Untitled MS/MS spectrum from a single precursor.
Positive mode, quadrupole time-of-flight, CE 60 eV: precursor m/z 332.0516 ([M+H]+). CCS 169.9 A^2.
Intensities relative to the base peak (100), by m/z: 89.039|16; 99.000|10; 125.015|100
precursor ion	C17H15ClNO2S+
fragments	125.015 C7H6Cl+, 89.039 C7H5+
formula	C17H14ClNO2S
rdbe	11
groups	benzene ring; aryl chloride
smiles	O=S(Cc1ccc(Cl)cc1)Cc1cc(-c2ccccc2)on1
